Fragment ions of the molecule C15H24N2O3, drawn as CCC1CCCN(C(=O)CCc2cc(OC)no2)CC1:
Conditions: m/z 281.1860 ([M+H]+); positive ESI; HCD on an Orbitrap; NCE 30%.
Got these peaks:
Product m/z;rel_int
55.054;3
69.070;15
84.081;2
94.029;2
98.060;3
98.096;4
112.039;10
122.024;5
126.055;53
126.128;3
128.143;100
136.039;2
154.050;20
154.123;7
208.134;2
224.165;3
249.160;2
281.186;35
